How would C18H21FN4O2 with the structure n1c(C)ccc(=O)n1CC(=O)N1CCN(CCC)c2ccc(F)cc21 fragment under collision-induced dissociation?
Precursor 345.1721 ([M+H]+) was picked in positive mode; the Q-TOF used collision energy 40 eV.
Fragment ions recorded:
-----
1) 152.0753 ... 5 <C8H9FN2+>
2) 151.0518 ... 14 <C7H7N2O2+>
3) 123.0562 ... 100
4) 105.0453 ... 3 <C6H5N2+>
5) 95.0613 ... 6
-----
